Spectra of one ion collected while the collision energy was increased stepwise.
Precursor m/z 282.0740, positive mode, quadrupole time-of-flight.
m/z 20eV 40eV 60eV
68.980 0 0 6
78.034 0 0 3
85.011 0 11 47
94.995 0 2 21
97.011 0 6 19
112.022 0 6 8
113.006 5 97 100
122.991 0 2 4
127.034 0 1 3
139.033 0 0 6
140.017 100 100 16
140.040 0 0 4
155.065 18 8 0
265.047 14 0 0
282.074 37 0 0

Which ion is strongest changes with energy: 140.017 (C6H6NOS+) at the low end, 113.006 (C5H5OS+) at the high end.
Precursor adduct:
[M+H]+
Which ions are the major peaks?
265.047 C12H13N2OS2+, 155.065 C7H11N2S+, 140.017 C6H6NOS+, 113.006 C5H5OS+, 97.011 C5H5S+, 94.995 C5H3S+, 85.011 C4H5S+
Best-fit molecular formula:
C12H15N3OS2
Structure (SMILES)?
CC(C)c1cnc(NCc2cc(C(N)=O)cs2)s1
